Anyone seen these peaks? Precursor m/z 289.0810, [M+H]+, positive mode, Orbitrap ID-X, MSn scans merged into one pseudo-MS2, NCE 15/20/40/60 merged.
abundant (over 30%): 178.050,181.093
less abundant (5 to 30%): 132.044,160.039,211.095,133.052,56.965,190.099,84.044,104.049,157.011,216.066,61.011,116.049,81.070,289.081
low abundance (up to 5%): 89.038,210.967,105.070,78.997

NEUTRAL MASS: 288.0746
PRECURSOR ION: C14H13N2O5+
FRAGMENTS: 178.050 C9H8NO3+; 160.039 C9H6NO2+; 132.044 C8H6NO+
FORMULA: C14H12N2O5
RDBE: 10
GROUPS: carboxylic acid; lactam; imide; benzene ring
SMILES: O=C1CCC(N2Cc3ccc(C(=O)O)cc3C2=O)C(=O)N1
